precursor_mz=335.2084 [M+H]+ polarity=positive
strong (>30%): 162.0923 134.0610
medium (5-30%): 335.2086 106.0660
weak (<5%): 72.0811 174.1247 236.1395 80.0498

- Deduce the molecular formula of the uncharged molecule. C17H26N4O3
- Label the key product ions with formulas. 162.0923 C10H12NO+, 134.0610 C8H8NO+, 106.0660 C7H8N+
- Groups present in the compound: amide, primary amine, pyridine
- Best-matching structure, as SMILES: NC(C(=O)NCC(=O)NC1CCCOC1c1ccncc1)C(C)C
- What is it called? (2S)-2-amino-3-methyl-N-({[(2R,3S)-2-(pyridin-4-yl)oxan-3-yl]carbamoyl}methyl)butanamide
- MS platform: Bruker timsTOF Pro 2
- Collision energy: stepped 20/40/60 eV
- CCS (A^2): 175.5
